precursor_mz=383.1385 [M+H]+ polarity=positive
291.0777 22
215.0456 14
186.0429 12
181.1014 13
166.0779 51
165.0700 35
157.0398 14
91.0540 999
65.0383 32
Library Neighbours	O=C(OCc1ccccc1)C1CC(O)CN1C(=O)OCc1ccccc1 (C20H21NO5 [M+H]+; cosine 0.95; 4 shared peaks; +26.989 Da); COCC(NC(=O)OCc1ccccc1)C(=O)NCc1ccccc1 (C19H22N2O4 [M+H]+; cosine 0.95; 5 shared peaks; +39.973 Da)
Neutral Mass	382.1317
Formula	C24H18N2O3
Precursor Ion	C24H19N2O3+
Fragments	91.0540 C7H7+
Diagnostic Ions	91.0540 = benzyl/tropylium
Groups	nitrile, benzene ring, pyridine
Smiles	N#Cc1c[nH]c2cc(OCc3ccccc3)c(OCc3ccccc3)cc2c1=O
Instrument	Orbitrap ID-X
Collision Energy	60% (normalized)
